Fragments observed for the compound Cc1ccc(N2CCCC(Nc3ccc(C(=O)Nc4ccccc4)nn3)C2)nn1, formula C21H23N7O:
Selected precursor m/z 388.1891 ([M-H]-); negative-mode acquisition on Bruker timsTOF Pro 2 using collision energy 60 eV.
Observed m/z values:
92.0498 5 "C6H6N-" | 94.0401 100 "C4H4N3-" | 104.0491 10 "C7H6N-" | 107.0602 54 "C6H7N2-"
CCS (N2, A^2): 230.2
